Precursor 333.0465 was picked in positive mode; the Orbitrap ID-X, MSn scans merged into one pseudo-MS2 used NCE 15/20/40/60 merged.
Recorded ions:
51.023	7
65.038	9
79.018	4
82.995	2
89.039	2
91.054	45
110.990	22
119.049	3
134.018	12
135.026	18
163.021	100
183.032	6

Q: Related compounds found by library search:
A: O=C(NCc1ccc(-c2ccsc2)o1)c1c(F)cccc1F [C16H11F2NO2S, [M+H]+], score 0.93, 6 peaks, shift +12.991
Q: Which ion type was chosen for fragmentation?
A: [M+H]+
Q: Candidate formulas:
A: C9H13FO12 (+0.4 ppm), C16H13ClN2O2S (+1.8 ppm), C12H11F6O2P (-2.6 ppm); 54 CHNOPSFCl formulas within 5 ppm
Q: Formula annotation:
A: C16H13ClN2O2S
Q: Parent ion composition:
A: C16H14ClN2O2S+
Q: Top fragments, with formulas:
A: 163.021 C9H7OS+; 135.026 C8H7S+; 134.018 C8H6S+
Q: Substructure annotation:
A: urea; benzene ring; furan; thiophene; aryl chloride
Q: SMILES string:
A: O=C(NCc1cc(-c2ccco2)cs1)Nc1ccccc1Cl
